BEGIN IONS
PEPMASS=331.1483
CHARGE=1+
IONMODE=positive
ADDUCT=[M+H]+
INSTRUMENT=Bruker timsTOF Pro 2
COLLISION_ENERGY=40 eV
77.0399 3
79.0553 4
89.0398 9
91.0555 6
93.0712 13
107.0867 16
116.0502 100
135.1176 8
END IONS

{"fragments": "135.1176 C10H15+, 116.0502 C8H6N+, 107.0867 C8H11+, 93.0712 C7H9+, 91.0555 C7H7+, 89.0398 C7H5+, 79.0553 C6H7+, 77.0399 C6H5+", "formula": "C18H22N2O2S", "rdbe": "9", "groups": "nitrile, sulfonamide, benzene ring", "smiles": "CC1(C)C2CCC13CS(=O)(=O)N(Cc1cccc(C#N)c1)C3C2", "name": "3-{[(1S,5R,7R)-10,10-dimethyl-3,3-dioxo-3lambda6-thia-4-azatricyclo[5.2.1.0,1,5]decan-4-yl]methyl}benzonitrile"}
